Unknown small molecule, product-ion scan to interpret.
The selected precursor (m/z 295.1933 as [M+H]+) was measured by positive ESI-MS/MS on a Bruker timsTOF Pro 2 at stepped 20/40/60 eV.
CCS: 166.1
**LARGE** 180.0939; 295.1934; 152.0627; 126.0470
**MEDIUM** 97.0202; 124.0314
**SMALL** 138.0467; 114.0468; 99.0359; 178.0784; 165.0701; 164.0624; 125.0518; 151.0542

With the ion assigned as [M+H]+, the free molecule has mass 295.1933 - 1.0073 = 294.1860.
15 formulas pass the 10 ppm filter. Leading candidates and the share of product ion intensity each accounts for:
C15H23FN4O +1.5 ppm, 99%
C14H28ClFN2O -4.7 ppm, 89%
C18H22N4 +5.4 ppm, 92%
m/z 97.0202 -> C4H2FN2+ (from C15H23FN4O); no match within C18H22N4.
Taking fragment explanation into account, C15H23FN4O ranks highest (+1.5 ppm; RDBE 6).
Breaking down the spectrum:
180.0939 C9H11FN3+, loss of C6H13NO
152.0627 C7H7FN3+, loss of C8H17NO
138.0467 C6H5FN3+, loss of C9H19NO
126.0470 C5H5FN3+, loss of C10H19NO
124.0314 C5H3FN3+, loss of C10H21NO
114.0468 C4H5FN3+, loss of C11H19NO
97.0202 C4H2FN2+, loss of C11H22N2O
Substructures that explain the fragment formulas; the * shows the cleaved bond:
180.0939 *CC1CCCN1c1ncc(F)cn1
152.0627 *CCCN(*)c1ncc(F)cn1
138.0467 *CCN(*)c1ncc(F)cn1
126.0470 *CN(*)c1ncc(F)cn1
What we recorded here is 4-{[1-(5-fluoropyrimidin-2-yl)pyrrolidin-2-yl]methyl}-2,6-dimethylmorpholine, with formula C15H23FN4O and SMILES CC1CN(CC2CCCN2c2ncc(F)cn2)CC(C)O1.
